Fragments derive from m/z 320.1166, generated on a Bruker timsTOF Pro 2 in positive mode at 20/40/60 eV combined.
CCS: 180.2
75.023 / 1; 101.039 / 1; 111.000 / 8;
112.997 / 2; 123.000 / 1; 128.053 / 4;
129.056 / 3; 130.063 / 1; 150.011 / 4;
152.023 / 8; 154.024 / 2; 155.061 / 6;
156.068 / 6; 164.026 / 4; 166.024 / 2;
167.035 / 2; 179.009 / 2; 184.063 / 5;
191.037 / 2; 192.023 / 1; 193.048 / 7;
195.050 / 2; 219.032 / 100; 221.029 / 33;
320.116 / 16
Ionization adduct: [M+H]+. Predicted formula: C16H18ClN3O2. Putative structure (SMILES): Cc1c(C(=O)NCC2CCOC2)cnn1-c1cccc(Cl)c1.
